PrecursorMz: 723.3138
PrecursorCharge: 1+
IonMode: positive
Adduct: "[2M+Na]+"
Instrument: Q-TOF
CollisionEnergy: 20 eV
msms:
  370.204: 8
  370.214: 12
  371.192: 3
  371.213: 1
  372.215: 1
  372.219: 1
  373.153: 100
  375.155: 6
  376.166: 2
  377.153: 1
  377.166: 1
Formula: C21H22N2O3
